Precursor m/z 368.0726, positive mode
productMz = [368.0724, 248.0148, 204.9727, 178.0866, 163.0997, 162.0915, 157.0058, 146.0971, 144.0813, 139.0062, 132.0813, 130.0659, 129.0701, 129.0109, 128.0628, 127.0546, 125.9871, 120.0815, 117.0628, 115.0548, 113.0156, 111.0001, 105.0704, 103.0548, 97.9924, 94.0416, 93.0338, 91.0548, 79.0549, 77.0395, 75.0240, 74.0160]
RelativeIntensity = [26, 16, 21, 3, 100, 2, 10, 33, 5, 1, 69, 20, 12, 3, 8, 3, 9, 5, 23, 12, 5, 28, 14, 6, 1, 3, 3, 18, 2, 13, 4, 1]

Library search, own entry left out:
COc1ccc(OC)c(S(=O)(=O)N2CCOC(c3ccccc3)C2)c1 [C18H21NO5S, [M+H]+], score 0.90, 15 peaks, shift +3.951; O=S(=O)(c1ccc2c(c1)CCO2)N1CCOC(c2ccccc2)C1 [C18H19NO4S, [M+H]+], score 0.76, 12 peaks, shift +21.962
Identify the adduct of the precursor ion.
[M+H]+
What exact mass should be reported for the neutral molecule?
367.0645
Suggest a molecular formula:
C17H18ClNO4S
Canonical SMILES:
COc1cc(Cl)ccc1S(=O)(=O)N1CCOC(c2ccccc2)C1
MS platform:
Bruker timsTOF Pro 2
Energy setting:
20/40/60 eV combined
Collision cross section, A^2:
181.5
